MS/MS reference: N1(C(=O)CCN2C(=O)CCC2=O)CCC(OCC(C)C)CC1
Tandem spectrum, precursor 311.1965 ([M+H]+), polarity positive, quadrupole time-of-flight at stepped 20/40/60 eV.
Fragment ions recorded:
m/z 84.0449 I 4
m/z 84.0811 I 23
m/z 95.0615 I 3
m/z 100.0404 I 2
m/z 112.0402 I 8
m/z 121.0659 I 6
m/z 126.0560 I 14
m/z 137.1079 I 9
m/z 154.0507 I 100
m/z 158.1549 I 9
m/z 237.1239 I 29
m/z 311.1970 I 62
Collision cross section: 179.3
